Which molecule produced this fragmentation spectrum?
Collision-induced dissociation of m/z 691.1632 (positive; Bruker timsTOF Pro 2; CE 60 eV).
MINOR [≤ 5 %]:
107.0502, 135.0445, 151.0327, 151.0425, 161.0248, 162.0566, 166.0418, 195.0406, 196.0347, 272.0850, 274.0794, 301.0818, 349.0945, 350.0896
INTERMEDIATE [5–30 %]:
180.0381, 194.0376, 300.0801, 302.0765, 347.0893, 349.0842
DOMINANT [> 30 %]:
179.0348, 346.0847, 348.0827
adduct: [2M+H]+
formula: C18H16ClNO4
groups: carboxylic acid; amide; benzene ring; aryl chloride
smiles: O=C(O)COc1cccc(C(=O)N2CCc3c(Cl)cccc3C2)c1
name: 2-[3-(5-chloro-1,2,3,4-tetrahydroisoquinoline-2-carbonyl)phenoxy]acetic acid
